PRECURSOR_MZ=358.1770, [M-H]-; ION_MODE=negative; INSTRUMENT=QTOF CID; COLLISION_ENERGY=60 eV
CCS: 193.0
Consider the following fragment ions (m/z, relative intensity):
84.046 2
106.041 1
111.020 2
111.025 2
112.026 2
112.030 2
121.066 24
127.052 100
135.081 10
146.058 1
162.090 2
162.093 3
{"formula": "C19H25N3O4", "smiles": "Cc1ccc2c(c1C)OCC2NC(=O)CCCN1C(=O)NC(C)(C)C1=O"}
